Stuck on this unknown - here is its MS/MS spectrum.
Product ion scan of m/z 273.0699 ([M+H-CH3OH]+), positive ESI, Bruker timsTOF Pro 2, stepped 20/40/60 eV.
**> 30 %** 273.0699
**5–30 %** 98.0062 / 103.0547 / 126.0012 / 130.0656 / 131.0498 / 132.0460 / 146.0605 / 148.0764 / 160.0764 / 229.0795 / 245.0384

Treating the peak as [M+H-CH3OH]+ leaves a neutral of 273.0699 + 31.0189 = 304.0888 Da.
58 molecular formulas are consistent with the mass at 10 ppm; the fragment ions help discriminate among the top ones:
C12H17FN2O4S -1.5 ppm, 92%
C15H16N2O3S +2.2 ppm, 94%
C10H17ClN6OS +5.0 ppm, 92%
Most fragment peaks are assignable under C15H16N2O3S, so it is kept (+2.2 ppm, RDBE 9).
Can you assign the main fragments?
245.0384 C12H9N2O2S+, loss of ethylene (C2H4)
229.0795 C13H13N2S+, loss of CO2
160.0764 C10H10NO+, loss of C4H3NOS
148.0764 C9H10NO+, loss of C5H3NOS
146.0605 C9H8NO+, loss of C5H5NOS
130.0656 C9H8N+, loss of C5H5NO2S
126.0012 C5H4NOS+, loss of C9H9NO
103.0547 C8H7+, loss of C6H6N2O2S
98.0062 C4H4NS+, loss of C10H9NO2
Structural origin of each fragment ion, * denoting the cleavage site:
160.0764 *C(=O)N1CCCc2cccc(*)c21
148.0764 *N1CCCc2cccc(O)c21
146.0605 *N1CCCc2cccc(O)c21
130.0656 *c1cccc2c1N(*)CCC2
Taken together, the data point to 1-[4-(methoxymethyl)-1,3-thiazole-5-carbonyl]-1,2,3,4-tetrahydroquinolin-8-ol (C15H16N2O3S; COCc1ncsc1C(=O)N1CCCc2cccc(O)c21).
